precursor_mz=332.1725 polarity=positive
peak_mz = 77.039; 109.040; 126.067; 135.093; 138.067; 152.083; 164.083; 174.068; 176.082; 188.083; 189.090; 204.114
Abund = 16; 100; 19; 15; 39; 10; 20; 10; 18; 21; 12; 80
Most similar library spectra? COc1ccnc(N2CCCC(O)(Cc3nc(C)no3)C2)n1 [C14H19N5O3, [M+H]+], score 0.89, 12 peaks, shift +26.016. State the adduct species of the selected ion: [M+H]+. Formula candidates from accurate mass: C8H23ClFN9O2 (+1.5 ppm), C16H21N5O3 (+2.4 ppm), C16H24ClF2N3 (+7.7 ppm), C11H19F2N9O (-8.6 ppm); 36 CHNOPSFCl formulas within 10 ppm. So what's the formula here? C16H21N5O3. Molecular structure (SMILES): n1ccc(OC)nc1N1CCCC(O)(Cc2nc(C3CC3)no2)C1. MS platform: Bruker timsTOF Pro 2. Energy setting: 60 eV. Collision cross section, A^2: 175.4.
